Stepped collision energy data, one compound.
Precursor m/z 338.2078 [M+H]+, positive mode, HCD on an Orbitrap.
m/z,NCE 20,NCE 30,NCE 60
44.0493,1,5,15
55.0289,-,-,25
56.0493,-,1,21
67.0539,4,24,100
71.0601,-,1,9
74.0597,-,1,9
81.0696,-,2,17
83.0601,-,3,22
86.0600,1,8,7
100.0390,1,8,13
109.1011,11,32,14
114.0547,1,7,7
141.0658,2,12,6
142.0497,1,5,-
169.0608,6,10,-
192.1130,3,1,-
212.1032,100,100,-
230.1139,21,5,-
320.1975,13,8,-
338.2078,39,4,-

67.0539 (C5H7+) becomes the base peak at high energy, while 212.1032 (C9H14N3O3+) holds that role at low energy.
Fragments: 320.1975 C17H26N3O3+; 230.1139 C9H16N3O4+; 212.1032 C9H14N3O3+; 141.0658 C6H9N2O2+; 109.1011 C8H13+; 100.0390 C4H6NO2+; 83.0601 C4H7N2+; 81.0696 C6H9+
Formula: C17H27N3O4
Smiles: CCc1noc(COCC(=O)N2CCOC3(CCCCCC3)C2)n1
Name: 2-[(3-ethyl-1,2,4-oxadiazol-5-yl)methoxy]-1-{1-oxa-4-azaspiro[5.6]dodecan-4-yl}ethan-1-one
